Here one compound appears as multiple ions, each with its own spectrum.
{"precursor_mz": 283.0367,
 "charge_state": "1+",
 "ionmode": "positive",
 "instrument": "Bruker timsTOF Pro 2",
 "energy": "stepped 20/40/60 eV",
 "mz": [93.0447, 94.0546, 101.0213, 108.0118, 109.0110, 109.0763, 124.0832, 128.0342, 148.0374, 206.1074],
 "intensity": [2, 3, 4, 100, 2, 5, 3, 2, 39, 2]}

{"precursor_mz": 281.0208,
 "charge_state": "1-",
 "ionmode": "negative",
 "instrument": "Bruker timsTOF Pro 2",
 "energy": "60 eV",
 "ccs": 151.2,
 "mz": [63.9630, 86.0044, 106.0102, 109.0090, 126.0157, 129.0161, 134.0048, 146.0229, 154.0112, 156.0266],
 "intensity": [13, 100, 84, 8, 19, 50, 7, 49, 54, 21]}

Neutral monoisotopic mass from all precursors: 282.0294 from 283.0367 as [M+H]+, 282.0281 from 281.0208 as [M-H]-.
Formula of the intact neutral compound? C9H9F3N2O3S. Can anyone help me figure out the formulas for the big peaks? from the [M-H]- precursor, 156.0266 C7H4F2NO-; 154.0112 C7H2F2NO-; 146.0229 C6H3F3N-; 126.0157 C6H2F2N-; 106.0102 C6HFN-. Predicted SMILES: CS(=O)(=O)NCC(=O)Nc1ccc(F)c(F)c1F. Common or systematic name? 2-methanesulfonamido-N-(2,3,4-trifluorophenyl)acetamide.
